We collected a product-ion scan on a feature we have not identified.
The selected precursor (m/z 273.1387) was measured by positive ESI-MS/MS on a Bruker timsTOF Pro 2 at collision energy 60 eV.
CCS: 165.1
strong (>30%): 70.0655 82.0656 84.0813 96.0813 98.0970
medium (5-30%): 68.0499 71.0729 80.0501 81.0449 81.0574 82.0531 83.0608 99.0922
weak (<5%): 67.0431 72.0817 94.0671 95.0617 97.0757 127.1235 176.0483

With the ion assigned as [M+H]+, the free molecule has mass 273.1387 - 1.0073 = 272.1314.
Elemental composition C11H20N4O2S (+2.7 ppm, RDBE 4), picked from 17 formulas within 10 ppm.
Fragments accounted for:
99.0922 C5H11N2+, loss of C6H10N2O2S
98.0970 C6H12N+, loss of C5H9N3O2S
96.0813 C6H10N+, loss of C5H11N3O2S
84.0813 C5H10N+, loss of C6H11N3O2S; tetrahydropyridinium (piperidine type)
83.0608 C4H7N2+, loss of C7H14N2O2S
82.0656 C5H8N+, loss of C6H13N3O2S
81.0449 C4H5N2+, loss of C7H16N2O2S
70.0655 C4H8N+, loss of C7H13N3O2S
68.0499 C4H6N+, loss of C7H15N3O2S
Fragment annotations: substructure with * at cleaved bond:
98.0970 *C1CCCN(C)C1
96.0813 *C1CCCN(C)C1
83.0608 *c1cn(C)cn1
82.0656 *C1CCCN(*)C1
Match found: C11H20N4O2S / CN1CCCC(N(C)S(=O)(=O)c2cn(C)cn2)C1
No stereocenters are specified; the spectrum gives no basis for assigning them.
